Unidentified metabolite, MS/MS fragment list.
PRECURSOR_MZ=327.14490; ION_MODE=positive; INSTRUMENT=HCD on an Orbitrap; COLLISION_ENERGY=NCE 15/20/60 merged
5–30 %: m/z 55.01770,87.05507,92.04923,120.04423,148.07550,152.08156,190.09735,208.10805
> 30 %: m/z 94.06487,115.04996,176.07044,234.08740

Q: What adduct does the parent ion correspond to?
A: [M+H]+
Q: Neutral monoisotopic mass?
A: 326.1379
Q: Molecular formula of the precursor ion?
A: C17H19N4O3+
Q: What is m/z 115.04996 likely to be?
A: C4H7N2O2+
Q: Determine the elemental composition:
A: C17H18N4O3
Q: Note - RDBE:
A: 11
Q: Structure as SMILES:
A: O=C(CCC(=O)Nc1ccccc1)NNC(=O)Nc1ccccc1
